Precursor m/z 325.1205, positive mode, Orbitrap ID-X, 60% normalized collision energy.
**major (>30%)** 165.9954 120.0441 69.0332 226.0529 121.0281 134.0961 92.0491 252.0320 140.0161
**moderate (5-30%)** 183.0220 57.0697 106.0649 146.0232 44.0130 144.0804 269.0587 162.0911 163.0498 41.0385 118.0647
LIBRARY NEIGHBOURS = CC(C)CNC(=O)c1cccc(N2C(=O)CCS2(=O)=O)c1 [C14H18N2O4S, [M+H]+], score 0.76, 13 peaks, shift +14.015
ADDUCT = [M+H]+
CANDIDATE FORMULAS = C12H18F2N2O6 (-0.2 ppm), C10H20F4N2O3S (+0.5 ppm), C15H20N2O4S (-3.6 ppm), C9H19F3N2O7 (-3.7 ppm); 29 CHNOPSFCl formulas within 5 ppm
FORMULA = C15H20N2O4S
FRAGMENTS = 165.9954 C7H4NO2S+, 120.0441 C7H6NO+, 69.0332 C4H5O+
SMILES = CC(C)(C)NC(=O)c1ccc(N2C(=O)C(C)CS2(=O)=O)cc1
